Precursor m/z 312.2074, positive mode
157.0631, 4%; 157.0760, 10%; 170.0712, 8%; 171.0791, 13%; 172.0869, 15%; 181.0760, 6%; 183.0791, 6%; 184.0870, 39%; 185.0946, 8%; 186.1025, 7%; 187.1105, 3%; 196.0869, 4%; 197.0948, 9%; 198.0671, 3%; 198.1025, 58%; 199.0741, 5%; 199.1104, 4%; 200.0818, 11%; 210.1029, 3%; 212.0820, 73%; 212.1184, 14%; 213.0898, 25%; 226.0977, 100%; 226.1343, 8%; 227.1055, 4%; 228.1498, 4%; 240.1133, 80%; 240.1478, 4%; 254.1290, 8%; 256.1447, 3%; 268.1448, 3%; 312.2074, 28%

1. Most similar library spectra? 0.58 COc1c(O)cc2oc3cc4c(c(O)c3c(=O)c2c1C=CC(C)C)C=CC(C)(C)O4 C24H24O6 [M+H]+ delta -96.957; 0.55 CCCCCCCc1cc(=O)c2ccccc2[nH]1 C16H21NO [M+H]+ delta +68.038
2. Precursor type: [M+H]+
3. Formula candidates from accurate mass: C11H27ClFN7 (+0.2 ppm), C19H25N3O (+1.2 ppm), C16H26FN3O2 (-2.5 ppm); 8 CHNOPSFCl formulas within 5 ppm
4. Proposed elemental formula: C19H25N3O
5. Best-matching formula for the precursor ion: C19H26N3O+
6. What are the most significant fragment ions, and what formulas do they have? 240.1133 C14H14N3O+, 226.0977 C13H12N3O+, 213.0898 C12H11N3O+, 212.1184 C13H14N3+, 212.0820 C12H10N3O+, 198.1025 C12H12N3+, 184.0870 C11H10N3+, 172.0869 C10H10N3+
7. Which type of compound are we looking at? Pyridines and derivatives / 3-pyridinecarbonitriles
8. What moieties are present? nitrile; pyridine; furan
9. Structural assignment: CCCCCc1nc(N)c(C#N)c(-c2ccco2)c1CCCC
10. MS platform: Orbitrap ID-X
11. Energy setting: 60% (normalized)
